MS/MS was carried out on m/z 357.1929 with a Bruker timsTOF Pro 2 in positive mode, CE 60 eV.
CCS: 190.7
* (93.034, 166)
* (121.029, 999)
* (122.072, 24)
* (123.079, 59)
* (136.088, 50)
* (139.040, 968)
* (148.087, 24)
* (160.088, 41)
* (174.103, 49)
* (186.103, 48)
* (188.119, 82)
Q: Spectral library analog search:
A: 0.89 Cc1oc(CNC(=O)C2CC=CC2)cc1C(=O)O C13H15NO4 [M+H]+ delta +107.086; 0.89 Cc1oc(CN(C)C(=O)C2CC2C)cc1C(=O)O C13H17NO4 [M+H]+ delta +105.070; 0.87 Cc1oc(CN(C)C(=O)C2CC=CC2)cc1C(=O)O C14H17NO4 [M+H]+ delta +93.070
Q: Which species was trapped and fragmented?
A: [M+H]+
Q: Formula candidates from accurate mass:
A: C16H25FN4O4 (-1.0 ppm), C19H24N4O3 (+2.2 ppm), C14H24F4N4O2 (+5.9 ppm), C16H28N4O3S (-7.3 ppm), C12H29N4O6P (+8.9 ppm); 50 CHNOPSFCl formulas within 10 ppm
Q: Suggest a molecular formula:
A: C19H24N4O3
Q: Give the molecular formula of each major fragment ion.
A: 188.119 C11H14N3+; 186.103 C11H12N3+; 174.103 C10H12N3+; 139.040 C7H7O3+; 136.088 C7H10N3+; 123.079 C8H11O+; 121.029 C7H5O2+; 93.034 C6H5O+
Q: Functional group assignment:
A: amide; alcohol; pyrrolidine; furan
Q: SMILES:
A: Cc1oc(C(=O)N2CC(c3nc(C4CC4)n[nH]3)C(C3CC3)C2)cc1CO
